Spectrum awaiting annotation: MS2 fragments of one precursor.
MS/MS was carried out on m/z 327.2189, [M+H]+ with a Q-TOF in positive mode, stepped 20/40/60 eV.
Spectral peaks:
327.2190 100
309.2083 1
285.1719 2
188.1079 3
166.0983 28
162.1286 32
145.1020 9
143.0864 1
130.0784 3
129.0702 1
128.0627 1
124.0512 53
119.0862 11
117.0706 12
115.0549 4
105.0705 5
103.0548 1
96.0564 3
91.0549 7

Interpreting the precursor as [M+H]+ gives M = 327.2189 - 1.0073, i.e. 326.2116 Da.
10 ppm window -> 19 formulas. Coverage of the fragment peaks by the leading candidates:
C16H27FN4O2 -0.6 ppm, 93%
C19H26N4O +2.9 ppm, 99%
C16H30N4OS -7.4 ppm, 93%
C12H23FN10 +7.7 ppm, 51%
Preferred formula C19H26N4O -- +2.9 ppm, RDBE 9, strongest fragment support.
Fragment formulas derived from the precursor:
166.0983 C8H12N3O+, loss of C11H15N
162.1286 C11H16N+, loss of C8H11N3O
145.1020 C11H13+, loss of C8H14N4O
124.0512 C5H6N3O+, loss of C14H21N
119.0862 C9H11+, loss of C10H16N4O
117.0706 C9H9+, loss of C10H18N4O
115.0549 C9H7+, loss of C10H20N4O
105.0705 C8H9+, loss of C11H18N4O
91.0549 C7H7+, loss of C12H20N4O; benzyl/tropylium
Fragment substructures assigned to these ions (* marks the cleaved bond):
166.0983 *C(=O)Nc1cc(C)n(C(C)C)n1
162.1286 *N1CCCc2ccccc2CC1
145.1020 *CCCc1ccccc1CC*
124.0512 *C(=O)Nc1cc(C)n(*)n1
Assigned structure c12ccccc1CCN(C(=O)Nc1cc(C)n(C(C)C)n1)CCC2; molecular formula C19H26N4O.
